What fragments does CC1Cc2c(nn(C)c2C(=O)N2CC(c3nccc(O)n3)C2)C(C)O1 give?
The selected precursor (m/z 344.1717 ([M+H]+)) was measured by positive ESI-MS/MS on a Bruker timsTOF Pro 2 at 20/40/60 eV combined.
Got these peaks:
- large: 149.073 [C8H9N2O+]	326.161 [C17H20N5O2+]	344.172 [C17H22N5O3+]
- medium: 80.050	94.066	121.077 [C7H9N2+]	123.056 [C6H7N2O+]	135.057 [C7H7N2O+]	153.067 [C7H9N2O2+]	175.087 [C10H11N2O+]	193.098 [C10H13N2O2+]	222.124 [C11H16N3O2+]
Ion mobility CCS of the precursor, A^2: 186.4
